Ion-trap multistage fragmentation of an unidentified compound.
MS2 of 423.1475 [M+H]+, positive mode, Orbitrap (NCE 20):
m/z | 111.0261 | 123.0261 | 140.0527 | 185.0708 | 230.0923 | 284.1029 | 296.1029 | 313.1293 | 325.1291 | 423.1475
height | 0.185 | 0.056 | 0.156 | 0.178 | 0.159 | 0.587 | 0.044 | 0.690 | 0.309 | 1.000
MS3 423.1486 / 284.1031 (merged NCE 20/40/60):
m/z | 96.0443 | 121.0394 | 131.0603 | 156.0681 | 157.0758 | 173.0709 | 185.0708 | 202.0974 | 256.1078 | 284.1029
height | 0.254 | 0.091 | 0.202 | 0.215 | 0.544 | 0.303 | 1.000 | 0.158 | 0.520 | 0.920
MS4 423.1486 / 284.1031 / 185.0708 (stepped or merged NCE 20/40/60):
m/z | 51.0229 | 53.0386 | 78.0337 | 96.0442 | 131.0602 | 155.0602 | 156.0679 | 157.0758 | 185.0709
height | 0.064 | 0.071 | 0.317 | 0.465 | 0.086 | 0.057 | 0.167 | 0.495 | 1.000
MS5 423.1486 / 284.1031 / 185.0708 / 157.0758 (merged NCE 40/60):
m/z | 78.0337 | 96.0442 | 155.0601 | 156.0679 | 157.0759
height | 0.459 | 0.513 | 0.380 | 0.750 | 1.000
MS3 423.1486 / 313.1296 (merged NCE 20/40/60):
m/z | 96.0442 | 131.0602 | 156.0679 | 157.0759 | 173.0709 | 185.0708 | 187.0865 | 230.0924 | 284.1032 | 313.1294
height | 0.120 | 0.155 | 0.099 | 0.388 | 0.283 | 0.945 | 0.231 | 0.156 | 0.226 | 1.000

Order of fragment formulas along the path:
C22H23N4O3S+, minus C7H9NS gives C15H14N3O3+, minus C4H5NO2 gives C11H9N2O+, minus CO gives C10H9N2+
C22H23N4O3S+, minus C6H6S gives C16H17N4O3+
Q: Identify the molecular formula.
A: C22H22N4O3S
Q: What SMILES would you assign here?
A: O=C1CC(C(=O)N2CCc3nc4ccccn4c(=O)c3C2)CN1CCc1cccs1
